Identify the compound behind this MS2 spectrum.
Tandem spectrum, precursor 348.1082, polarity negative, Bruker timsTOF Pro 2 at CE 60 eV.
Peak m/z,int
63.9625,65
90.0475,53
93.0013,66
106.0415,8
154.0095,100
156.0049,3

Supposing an [M-H]- ion, M works out to 348.1082 + 1.0073 = 349.1155 Da.
Taking C18H20FNO3S from the 80 candidates at 10 ppm (+2.0 ppm error, RDBE 9).
Consistent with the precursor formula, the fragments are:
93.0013 C2H5O2S-, loss of C16H14FNO
90.0475 C7H6-, loss of C11H13FNO3S
63.9625 O2S-, loss of C18H19FNO
Fragmentation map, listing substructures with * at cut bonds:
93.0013 *S(=O)(=O)CC
The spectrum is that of 2-[3-(ethanesulfonyl)phenyl]-N-[(3-fluoro-4-methylphenyl)methyl]acetamide, C18H20FNO3S, SMILES CCS(=O)(=O)c1cccc(CC(=O)NCc2ccc(C)c(F)c2)c1.
